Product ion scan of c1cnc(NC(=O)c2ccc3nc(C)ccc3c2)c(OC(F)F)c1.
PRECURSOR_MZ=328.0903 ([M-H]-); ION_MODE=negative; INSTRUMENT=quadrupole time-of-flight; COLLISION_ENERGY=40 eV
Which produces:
# big peaks (30-100%)
135.020 [C6H3N2O2-], 207.093, 260.083 [C16H10N3O-], 278.094 [C16H12N3O2-]
# mid-size peaks (5-30%)
119.025 [C6H3N2O-], 167.062
# small peaks (0-5%)
251.081
CCS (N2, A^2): 176.3
